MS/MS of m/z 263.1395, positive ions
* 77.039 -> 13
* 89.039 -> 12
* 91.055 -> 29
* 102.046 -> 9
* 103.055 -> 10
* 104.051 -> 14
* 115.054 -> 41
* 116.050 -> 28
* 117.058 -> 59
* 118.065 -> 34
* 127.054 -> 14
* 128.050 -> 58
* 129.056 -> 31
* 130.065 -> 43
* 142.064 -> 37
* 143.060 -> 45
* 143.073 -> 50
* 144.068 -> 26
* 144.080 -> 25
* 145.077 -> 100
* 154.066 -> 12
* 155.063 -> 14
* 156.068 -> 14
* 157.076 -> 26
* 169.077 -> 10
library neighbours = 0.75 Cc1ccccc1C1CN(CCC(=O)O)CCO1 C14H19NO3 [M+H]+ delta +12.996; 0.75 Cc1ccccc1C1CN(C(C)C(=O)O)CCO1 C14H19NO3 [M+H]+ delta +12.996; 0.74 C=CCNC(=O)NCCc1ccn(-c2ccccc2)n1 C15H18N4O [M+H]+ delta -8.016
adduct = [M+H]+
candidate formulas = C14H18N2O3 (+1.8 ppm), C12H20F2N2S (+2.7 ppm), C12H23O4P (-4.5 ppm), C9H19ClN6O (+5.1 ppm), C9H18F4N2O2 (+6.8 ppm); 13 CHNOPSFCl formulas within 10 ppm
formula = C14H18N2O3
fragments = 145.077 C9H9N2+, 128.050 C9H6N+, 117.058 C8H7N+
rdbe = 7
groups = amide; methoxy; benzene ring; indole
smiles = COCCn1ccc2cc(NC(=O)COC)ccc21
instrument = Bruker timsTOF Pro 2
collision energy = 60 eV
ccs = 163.4
